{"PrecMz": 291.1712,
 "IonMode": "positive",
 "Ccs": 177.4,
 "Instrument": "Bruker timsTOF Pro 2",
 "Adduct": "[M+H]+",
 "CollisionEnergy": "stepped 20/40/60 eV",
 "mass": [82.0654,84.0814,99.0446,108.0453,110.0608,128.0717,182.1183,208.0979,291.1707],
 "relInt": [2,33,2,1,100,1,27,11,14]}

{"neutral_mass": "290.1630", "formula": "C16H22N2O3", "smiles": "Cc1cnccc1OC1CCN(C(=O)C2CCOC2)CC1", "name": "3-methyl-4-{[1-(oxolane-3-carbonyl)piperidin-4-yl]oxy}pyridine"}
